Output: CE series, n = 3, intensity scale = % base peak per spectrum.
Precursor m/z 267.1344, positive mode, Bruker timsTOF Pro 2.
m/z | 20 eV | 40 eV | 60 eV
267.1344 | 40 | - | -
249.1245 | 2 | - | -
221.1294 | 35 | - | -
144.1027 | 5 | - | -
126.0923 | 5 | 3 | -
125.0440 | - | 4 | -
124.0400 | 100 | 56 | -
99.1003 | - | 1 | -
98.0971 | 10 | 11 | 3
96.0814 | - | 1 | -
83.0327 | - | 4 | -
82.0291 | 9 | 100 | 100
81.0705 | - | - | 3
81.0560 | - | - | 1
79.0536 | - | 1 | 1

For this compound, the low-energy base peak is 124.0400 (C6H6NO2+) and the high-energy base peak is 82.0291 (C4H4NO+).
- What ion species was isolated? [M+H]+
- What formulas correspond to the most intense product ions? 221.1294 C12H17N2O2+; 124.0400 C6H6NO2+; 98.0971 C6H12N+; 82.0291 C4H4NO+
- Proposed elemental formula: C13H18N2O4
- Name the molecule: rac-(3R,4R)-1-(3,5-dimethyl-1,2-oxazole-4-carbonyl)-3,4-dimethylpyrrolidine-3-carboxylic acid
- Elucidated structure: CC1CN(C(=O)c2c(C)noc2C)CC1(C)C(=O)O
